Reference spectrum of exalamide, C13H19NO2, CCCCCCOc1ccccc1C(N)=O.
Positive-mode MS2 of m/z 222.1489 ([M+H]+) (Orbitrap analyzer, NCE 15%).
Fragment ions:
> 30 % at m/z 138.055,205.123.
5–30 % at m/z 222.150,119.049,121.028,43.054,85.101.
≤ 5 % at m/z 57.070,107.049,69.070,41.039,187.112.
